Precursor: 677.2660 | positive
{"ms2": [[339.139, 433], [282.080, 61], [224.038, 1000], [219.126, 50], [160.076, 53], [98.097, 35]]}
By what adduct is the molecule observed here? [2M+H]+
Which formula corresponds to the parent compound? C16H22N2O4S
2D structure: O1CCCN(C(=O)c2ccc(S(=O)(=O)NC3CC3)cc2)CC1C
Which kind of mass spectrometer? Bruker timsTOF Pro 2
CE: 60 eV
Collision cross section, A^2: 254.5
